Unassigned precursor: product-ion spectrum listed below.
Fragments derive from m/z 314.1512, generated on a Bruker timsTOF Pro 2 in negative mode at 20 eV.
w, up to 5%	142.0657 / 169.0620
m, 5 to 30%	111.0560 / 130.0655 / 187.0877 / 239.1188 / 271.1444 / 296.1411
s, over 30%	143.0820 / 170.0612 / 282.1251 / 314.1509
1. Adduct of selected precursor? [M-H]-
2. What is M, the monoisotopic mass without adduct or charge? 315.1583
3. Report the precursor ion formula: C17H20N3O3-
4. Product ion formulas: 282.1251 C16H16N3O2-, 170.0612 C11H8NO-, 143.0820 C6H11N2O2-
5. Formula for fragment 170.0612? C11H8NO-
6. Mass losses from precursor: CH4O (methanol) to 282.1251
7. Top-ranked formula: C17H21N3O3
8. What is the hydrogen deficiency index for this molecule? 9
9. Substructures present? amide; methoxy; benzene ring; indole; pyrrolidine
10. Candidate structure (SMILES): COC1CC(C(N)=O)N(C(=O)Cn2c(C)cc3ccccc32)C1
